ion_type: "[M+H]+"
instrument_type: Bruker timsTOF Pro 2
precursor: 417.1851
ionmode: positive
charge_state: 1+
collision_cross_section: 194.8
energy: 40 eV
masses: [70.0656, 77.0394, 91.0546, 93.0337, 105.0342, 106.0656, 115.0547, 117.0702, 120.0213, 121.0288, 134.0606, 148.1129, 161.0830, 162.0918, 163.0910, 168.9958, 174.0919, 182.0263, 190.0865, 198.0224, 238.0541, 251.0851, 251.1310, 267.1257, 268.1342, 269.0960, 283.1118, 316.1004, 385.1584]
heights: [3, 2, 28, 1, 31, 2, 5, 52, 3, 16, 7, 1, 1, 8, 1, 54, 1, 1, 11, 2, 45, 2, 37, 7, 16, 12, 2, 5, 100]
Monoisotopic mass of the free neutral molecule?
416.1770
Parent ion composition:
C22H29N2O4S+
Which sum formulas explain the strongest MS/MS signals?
385.1584 C21H25N2O3S+; 168.9958 C7H5O3S+; 117.0702 C9H9+
Give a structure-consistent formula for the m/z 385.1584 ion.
C21H25N2O3S+
Which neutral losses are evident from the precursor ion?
CH4O (methanol) to 385.1584
Telltale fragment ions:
105.0342 = benzoyl; 91.0546 = benzyl/tropylium
Which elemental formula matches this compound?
C22H28N2O4S
Count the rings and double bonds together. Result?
10
What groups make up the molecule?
amide; methoxy; sulfonamide; benzene ring; pyrrolidine
SMILES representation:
COCC(Cc1ccccc1)N(C)C(=O)c1cccc(S(=O)(=O)N2CCCC2)c1
